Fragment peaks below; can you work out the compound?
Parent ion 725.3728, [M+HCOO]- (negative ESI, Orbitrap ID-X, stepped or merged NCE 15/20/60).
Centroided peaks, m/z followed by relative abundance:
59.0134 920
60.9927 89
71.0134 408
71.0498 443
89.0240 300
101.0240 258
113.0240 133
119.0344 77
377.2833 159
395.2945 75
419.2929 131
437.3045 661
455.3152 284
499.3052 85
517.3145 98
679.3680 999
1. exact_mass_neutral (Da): 680.3772
2. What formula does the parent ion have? C37H57O14-
3. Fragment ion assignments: 679.3680 C36H55O12-, 437.3045 C29H41O3-, 71.0498 C4H7O-, 71.0134 C3H3O2-, 59.0134 C2H3O2-
4. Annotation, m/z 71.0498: C4H7O-
5. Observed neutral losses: CH2O2 (formic acid from the adduct) to 679.3680
6. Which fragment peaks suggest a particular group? 113.0240 = hexuronic-acid or hexose ring fragment; 59.0134 = acetate or sugar cross-ring ion
7. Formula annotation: C36H56O12
8. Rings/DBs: 9
9. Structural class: Terpene glycosides
10. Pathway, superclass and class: Terpenoids; Triterpenoids
11. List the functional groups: carboxylic acid; ester; alcohol; glycoside
12. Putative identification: Suavissimoside R1
13. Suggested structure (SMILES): CC1CCC2(C(=O)OC3OC(CO)C(O)C(O)C3O)CCC3(C)C(=CCC4C5(C)CC(O)C(O)C(C)(C(=O)O)C5CCC43C)C2C1(C)O
